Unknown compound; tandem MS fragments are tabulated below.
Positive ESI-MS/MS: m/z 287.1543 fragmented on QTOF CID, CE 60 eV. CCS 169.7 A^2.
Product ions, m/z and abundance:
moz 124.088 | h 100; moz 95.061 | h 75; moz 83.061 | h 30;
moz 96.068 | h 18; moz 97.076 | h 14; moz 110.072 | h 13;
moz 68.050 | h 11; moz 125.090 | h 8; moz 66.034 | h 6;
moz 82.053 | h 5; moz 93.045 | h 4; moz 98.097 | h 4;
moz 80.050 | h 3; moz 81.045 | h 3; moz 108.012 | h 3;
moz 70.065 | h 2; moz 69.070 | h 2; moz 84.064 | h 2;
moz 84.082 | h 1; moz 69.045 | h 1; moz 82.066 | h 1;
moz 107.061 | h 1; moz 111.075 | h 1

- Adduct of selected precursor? [M+H]+
- Monoisotopic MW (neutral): 286.1463
- Chemical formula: C12H22N4O2S
- Which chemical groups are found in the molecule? sulfonamide, piperidine, pyrazole
- Structure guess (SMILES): CC1CCCN(S(=O)(=O)N(C)Cc2cnn(C)c2)C1
